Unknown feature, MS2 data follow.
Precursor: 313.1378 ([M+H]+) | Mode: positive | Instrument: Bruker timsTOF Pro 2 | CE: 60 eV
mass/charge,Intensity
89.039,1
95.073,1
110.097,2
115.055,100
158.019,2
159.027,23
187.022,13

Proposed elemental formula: C18H20N2OS. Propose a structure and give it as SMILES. O=C(NC1CCN(C2CC2)C1)c1cscc1-c1ccccc1.
